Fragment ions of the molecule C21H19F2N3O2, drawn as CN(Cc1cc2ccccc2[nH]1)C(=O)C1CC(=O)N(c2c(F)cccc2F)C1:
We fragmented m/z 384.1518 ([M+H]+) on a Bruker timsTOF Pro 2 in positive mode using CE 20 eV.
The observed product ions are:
130.0661 100
267.0945 20
255.0955 5
Ion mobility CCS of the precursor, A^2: 181.3
